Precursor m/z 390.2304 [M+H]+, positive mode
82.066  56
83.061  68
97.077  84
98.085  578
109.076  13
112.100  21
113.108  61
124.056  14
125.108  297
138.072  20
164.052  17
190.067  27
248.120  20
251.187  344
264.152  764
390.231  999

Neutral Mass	389.2216
Candidate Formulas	C19H35NO5S (-1.2 ppm), C23H27N5O (+4.0 ppm), C19H36ClN3OS (-9.3 ppm); 45 CHNOPSFCl formulas within 10 ppm
Formula	C23H27N5O
Fragments	82.066 C5H8N+
Instrument	Bruker timsTOF Pro 2
Collision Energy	stepped 20/40/60 eV
Ccs	201.1
